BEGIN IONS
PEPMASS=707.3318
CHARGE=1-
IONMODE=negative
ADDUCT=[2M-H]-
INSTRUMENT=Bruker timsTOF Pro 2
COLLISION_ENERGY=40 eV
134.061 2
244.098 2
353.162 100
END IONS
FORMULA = C19H22N4O3
FRAGMENTS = 353.162 C19H21N4O3-
SMILES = Cc1ccc(C(=O)NC2CC(C(=O)O)CC2n2cc(C3CC3)nn2)cc1
